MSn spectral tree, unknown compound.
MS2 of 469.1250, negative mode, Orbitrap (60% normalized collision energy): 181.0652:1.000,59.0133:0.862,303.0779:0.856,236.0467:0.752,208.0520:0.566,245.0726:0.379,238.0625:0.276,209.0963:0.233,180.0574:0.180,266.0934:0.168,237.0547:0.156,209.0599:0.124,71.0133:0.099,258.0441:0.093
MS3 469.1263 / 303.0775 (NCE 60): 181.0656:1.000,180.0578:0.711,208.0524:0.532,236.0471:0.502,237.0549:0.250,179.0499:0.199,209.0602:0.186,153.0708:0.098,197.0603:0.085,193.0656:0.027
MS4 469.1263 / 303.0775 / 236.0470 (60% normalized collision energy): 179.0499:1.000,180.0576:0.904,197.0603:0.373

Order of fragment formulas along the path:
C22H26ClO9-, minus C5H10O6 gives C17H16ClO3-, minus C2H8Cl gives C15H8O3-
1. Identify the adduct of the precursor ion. [M+HCOO]-
2. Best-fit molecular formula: C21H25ClO7
3. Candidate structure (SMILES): CCOc1ccc(Cc2cc(C3(O)OC(CO)C(O)C(O)C3O)ccc2Cl)cc1
4. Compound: Dapagliflozin impurity
